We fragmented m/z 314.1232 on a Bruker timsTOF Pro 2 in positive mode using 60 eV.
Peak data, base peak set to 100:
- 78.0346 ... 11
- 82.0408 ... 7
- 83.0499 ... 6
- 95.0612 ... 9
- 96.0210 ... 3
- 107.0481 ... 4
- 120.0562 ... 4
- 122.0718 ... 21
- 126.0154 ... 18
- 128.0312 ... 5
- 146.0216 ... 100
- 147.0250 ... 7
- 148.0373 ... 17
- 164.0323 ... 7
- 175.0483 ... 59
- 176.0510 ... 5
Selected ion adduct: [M+H]+
Which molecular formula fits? C13H14F3N5O
Molecular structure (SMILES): FC(F)(F)c1ccc(NCC2CCOC2c2ncn[nH]2)nc1
Compound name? N-{[(2S,3S)-2-(1H-1,2,4-triazol-5-yl)oxolan-3-yl]methyl}-5-(trifluoromethyl)pyridin-2-amine
